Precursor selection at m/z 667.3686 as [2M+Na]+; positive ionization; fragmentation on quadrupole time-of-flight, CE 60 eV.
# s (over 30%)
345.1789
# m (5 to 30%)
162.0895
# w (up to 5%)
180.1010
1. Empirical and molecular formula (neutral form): C17H26N2O4
2. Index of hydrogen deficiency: 6
3. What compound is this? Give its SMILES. Cc1noc(C)c1C(C)CC(=O)N1CCCCC1CCC(=O)O
